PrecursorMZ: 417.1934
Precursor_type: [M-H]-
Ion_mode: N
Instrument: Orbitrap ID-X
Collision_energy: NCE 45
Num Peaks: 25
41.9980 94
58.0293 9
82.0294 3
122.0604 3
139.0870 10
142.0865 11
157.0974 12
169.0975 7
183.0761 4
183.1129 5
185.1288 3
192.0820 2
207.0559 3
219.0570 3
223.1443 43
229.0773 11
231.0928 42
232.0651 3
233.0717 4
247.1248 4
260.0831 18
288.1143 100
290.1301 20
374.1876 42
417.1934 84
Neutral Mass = 418.2016
Precursor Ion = C21H26FN4O4-
Fragments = 374.1876 C20H25FN3O3-, 260.0831 C16H10N3O-, 223.1443 C12H19N2O2-, 157.0974 C7H13N2O2-, 41.9980 CNO-
Neutral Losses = CHNO (isocyanic acid) to 374.1876
Diagnostic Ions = 41.9980 = cyanate
Formula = C21H27FN4O4
Rdbe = 10
Groups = amide, imide, tertiary amine, urea, benzene ring, piperidine, aryl fluoride
Smiles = O=C(CN1CCC2(CC1)NC(=O)N(Cc1ccc(F)cc1)C2=O)NCC1CCCO1
